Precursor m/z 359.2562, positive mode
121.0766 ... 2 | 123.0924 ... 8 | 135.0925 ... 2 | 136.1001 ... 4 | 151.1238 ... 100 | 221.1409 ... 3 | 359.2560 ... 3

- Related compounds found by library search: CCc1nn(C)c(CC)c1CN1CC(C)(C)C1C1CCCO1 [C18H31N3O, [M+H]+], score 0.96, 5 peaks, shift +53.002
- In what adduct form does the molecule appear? [M+H]+
- So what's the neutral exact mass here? 358.2481
- What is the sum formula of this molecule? C19H30N6O
- Structure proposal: CCc1nn(C)c(CC)c1CN1CC(OC)CC1c1nnc2n1CCC2
- Which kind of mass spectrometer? Bruker timsTOF Pro 2
- Energy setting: stepped 20/40/60 eV
- Collision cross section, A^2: 270.3
